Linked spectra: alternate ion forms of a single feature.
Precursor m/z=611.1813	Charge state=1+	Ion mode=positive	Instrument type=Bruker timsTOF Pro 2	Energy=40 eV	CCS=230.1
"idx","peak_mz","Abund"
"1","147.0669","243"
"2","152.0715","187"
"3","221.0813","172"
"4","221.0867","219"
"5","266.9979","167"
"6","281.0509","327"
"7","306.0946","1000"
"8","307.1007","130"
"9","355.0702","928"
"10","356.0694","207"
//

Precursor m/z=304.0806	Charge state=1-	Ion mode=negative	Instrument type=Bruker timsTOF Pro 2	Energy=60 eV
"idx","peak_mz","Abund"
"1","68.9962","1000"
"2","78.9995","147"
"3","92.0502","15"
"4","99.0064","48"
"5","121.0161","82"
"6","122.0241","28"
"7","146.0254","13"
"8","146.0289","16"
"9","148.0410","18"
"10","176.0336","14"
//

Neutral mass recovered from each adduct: 305.0870 from 611.1813 as [2M+H]+; 305.0879 from 304.0806 as [M-H]-.
Question: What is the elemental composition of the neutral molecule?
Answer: C13H14F3NO4
Question: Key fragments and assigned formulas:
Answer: from the [M-H]- precursor, 121.0161 C6H3NO2-; 99.0064 C2H2F3O-; 78.9995 C2HF2O-; 68.9962 CF3-
Question: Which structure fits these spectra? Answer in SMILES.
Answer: O=C(CCOCC(F)(F)F)Nc1ccc2c(c1)OCCO2
